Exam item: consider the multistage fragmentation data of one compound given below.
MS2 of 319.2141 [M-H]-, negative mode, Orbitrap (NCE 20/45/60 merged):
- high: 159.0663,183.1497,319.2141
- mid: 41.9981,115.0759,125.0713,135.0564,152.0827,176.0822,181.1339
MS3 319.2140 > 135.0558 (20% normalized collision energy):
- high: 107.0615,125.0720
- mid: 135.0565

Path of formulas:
C17H27N4O2- -(C10H20N2O)-> C7H7N2O-
1. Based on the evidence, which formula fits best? C17H28N4O2
2. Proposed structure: Cc1n[nH]c(C)c1CC(=O)N1CCC(C(=O)NCC(C)C)CC1
